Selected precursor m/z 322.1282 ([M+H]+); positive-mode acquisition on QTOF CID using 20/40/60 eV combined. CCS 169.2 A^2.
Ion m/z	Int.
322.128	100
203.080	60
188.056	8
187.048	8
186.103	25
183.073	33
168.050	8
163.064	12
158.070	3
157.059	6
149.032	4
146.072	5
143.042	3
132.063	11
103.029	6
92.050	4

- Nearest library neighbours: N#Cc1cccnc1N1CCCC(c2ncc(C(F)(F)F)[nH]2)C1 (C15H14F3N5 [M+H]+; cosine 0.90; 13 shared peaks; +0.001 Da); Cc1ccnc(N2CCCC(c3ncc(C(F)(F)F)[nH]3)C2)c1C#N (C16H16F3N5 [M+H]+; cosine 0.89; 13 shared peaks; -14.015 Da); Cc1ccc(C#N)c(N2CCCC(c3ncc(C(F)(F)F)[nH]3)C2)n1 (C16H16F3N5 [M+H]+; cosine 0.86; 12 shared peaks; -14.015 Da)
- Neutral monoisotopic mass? 321.1201
- Which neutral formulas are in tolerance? C15H14F3N5 (+2.5 ppm), C17H15N5O2 (-5.1 ppm), C10H21F2NO8 (-8.1 ppm), C13H24Cl2F3N (-8.9 ppm); 44 CHNOPSFCl formulas within 10 ppm
- Formula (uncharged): C15H14F3N5
- Note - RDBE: 10
- Predicted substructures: nitrile, pyridine, piperidine, imidazole, trifluoromethyl
- Top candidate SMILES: N#Cc1ccnc(N2CCCC(c3ncc(C(F)(F)F)[nH]3)C2)c1
